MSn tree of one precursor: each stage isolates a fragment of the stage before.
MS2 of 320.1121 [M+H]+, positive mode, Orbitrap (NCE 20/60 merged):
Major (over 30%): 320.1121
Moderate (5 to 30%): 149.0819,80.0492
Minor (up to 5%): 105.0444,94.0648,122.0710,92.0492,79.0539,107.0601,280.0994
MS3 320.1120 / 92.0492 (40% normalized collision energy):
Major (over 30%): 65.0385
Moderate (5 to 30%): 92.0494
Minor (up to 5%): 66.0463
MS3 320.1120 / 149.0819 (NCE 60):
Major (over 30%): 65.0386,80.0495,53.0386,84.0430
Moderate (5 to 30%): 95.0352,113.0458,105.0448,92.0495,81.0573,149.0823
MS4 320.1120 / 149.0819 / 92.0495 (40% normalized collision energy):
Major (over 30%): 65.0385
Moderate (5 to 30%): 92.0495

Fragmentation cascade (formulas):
C15H13F3N5+, minus C9H7F3N4 gives C6H6N+
{"formula": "C15H12F3N5", "smiles": "FC(F)(F)c1cccc(Nc2c3c(nc4ncnn24)CCC3)c1", "name": "N-(3-(trifluoromethyl)phenyl)-6,7-dihydro-5H-cyclopenta(d)(1,2,4)triazolo(1,5-a)pyrimidin-8-amine"}
